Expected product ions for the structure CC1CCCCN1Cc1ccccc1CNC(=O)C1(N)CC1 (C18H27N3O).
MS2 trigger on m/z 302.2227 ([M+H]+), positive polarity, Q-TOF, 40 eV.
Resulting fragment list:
- S [> 30 %]: 120.0816 158.0971 118.0658
- M [5–30 %]: 93.0702 105.0702 91.0547 143.0836 186.0916 84.0449 128.0629 202.1595
- W [≤ 5 %]: 129.0697 121.0656 141.0704 86.0606 185.1085
